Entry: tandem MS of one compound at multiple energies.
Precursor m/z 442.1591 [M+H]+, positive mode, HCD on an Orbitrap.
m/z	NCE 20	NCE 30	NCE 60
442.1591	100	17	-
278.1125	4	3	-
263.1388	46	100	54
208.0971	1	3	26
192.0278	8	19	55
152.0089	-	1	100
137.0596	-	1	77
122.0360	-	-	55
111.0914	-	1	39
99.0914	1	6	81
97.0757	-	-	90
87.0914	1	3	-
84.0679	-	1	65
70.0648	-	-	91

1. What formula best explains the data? C23H24FN3O3S
2. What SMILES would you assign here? COc1ccccc1OCC(=O)N1CCN(Cc2nc(-c3ccc(F)cc3)cs2)CC1
